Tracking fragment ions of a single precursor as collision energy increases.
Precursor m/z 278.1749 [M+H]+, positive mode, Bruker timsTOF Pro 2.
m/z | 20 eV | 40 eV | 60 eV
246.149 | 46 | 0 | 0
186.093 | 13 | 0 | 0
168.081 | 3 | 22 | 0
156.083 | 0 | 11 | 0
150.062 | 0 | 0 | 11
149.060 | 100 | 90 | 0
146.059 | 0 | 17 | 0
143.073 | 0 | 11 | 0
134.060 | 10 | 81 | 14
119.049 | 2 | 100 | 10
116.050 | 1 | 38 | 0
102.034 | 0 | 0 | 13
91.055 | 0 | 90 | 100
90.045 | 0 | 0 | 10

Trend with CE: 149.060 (C9H9O2+) dominant early, 91.055 (C7H7+) dominant late.
formula: C16H23NO3
smiles: C(C)(C)OC1CC(NC(=O)c2ccccc2COC)C1
name: 2-(methoxymethyl)-N-[(1s,3s)-3-(propan-2-yloxy)cyclobutyl]benzamide
